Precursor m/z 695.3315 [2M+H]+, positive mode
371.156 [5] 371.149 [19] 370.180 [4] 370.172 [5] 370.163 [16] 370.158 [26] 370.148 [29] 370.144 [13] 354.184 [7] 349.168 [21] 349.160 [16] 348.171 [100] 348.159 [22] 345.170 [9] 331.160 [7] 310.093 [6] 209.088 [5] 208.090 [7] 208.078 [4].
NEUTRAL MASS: 347.1634
FORMULA: C21H21N3O2
PRECURSOR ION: C42H43N6O4+
NAME: N-methyl-N-(6-phenylpyridazin-3-yl)-2-(propan-2-yloxy)benzamide
SMILES: CC(C)Oc1ccccc1C(=O)N(C)c1ccc(-c2ccccc2)nn1
INSTRUMENT: Bruker timsTOF Pro 2
COLLISION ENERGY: 40 eV
CCS: 264.9
